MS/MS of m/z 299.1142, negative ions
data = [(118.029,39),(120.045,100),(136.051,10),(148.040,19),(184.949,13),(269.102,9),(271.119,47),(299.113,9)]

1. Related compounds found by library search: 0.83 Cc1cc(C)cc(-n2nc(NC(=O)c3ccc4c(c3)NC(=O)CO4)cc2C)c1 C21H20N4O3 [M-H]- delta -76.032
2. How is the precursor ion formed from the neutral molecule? [M-H]-
3. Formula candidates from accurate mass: C15H16N4O3 (-2.5 ppm), C12H22F2O4S (+2.6 ppm), C8H21FN6OS2 (+4.2 ppm); 18 CHNOPSFCl formulas within 5 ppm
4. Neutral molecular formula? C15H16N4O3
5. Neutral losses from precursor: CO (carbon monoxide) to 271.119
6. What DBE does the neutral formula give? 10
7. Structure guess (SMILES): O1CC(=O)Nc2cc(C(=O)Nc3cnn(C(C)C)c3)ccc21
8. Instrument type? Orbitrap ID-X
9. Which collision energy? 45% (normalized)
